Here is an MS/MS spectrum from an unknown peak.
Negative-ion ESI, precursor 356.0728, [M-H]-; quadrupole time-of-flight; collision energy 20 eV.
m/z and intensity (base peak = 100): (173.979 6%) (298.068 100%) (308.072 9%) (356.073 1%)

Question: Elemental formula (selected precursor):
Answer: C14H15FN3O5S-
Question: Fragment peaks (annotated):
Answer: 298.068 C12H13FN3O3S-
Question: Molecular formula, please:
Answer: C14H16FN3O5S
Question: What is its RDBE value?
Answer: 8
Question: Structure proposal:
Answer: CCN(c1cnn(C)c1)S(=O)(=O)c1ccc(OCC(=O)O)c(F)c1
